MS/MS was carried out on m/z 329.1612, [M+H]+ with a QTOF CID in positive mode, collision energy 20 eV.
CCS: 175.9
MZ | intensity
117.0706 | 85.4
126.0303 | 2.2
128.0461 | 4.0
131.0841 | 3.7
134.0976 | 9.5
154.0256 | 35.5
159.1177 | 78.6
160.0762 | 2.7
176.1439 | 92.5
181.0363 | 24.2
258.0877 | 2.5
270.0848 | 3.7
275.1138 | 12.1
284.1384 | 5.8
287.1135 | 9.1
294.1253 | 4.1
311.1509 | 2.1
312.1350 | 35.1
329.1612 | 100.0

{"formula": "C17H20N4O3", "smiles": "CCCC1c2ccccc2CCN1C(=O)c1[nH]c(=O)[nH]c(=O)c1N"}
